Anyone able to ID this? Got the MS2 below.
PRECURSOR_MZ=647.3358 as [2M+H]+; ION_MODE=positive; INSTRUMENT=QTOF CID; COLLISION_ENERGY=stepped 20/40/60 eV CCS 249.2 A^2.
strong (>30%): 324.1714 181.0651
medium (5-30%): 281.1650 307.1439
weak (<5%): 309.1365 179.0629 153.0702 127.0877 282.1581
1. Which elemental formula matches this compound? C19H21N3O2
2. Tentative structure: c1(-c2ccccc2)ccc(C(=O)N2CCCN(C(N)=O)CC2)cc1
